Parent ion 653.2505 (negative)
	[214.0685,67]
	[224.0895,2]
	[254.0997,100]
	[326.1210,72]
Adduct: [2M-H]-
Formula: C16H19F2NO4
Fragments: 326.1210 C16H18F2NO4-, 254.0997 C13H14F2NO2-, 214.0685 C10H10F2NO2-
Smiles: O=C(O)CCN(Cc1ccc(F)c(F)c1)C(=O)CC1CCOC1
Instrument: Bruker timsTOF Pro 2
Collision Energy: 40 eV
Ccs: 252.3
